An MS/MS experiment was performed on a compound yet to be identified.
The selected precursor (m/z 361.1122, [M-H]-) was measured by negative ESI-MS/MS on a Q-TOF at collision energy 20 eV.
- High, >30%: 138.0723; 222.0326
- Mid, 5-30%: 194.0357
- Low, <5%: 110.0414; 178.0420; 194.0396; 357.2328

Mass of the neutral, [M-H]- basis: 361.1122 + 1.0073 = 362.1195 Da
Accurate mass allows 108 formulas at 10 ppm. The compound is C19H20ClFN2O2 (-0.7 ppm, 10 rings plus double bonds).
Working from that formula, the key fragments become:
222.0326 C11H9ClNO2-, loss of C8H10FN
178.0420 C10H9ClN-, loss of C9H10FNO2
138.0723 C8H9FN-, loss of C11H10ClNO2
Suggested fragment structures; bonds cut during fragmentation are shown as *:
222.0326 *C(=O)CCCNC(=O)c1ccc(Cl)cc1
138.0723 *N(CC)c1ccc(F)cc1
It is 4-[(4-chlorophenyl)formamido]-N-ethyl-N-(4-fluorophenyl)butanamide, C19H20ClFN2O2; SMILES string N(CC)(C(=O)CCCNC(=O)c1ccc(Cl)cc1)c1ccc(F)cc1.
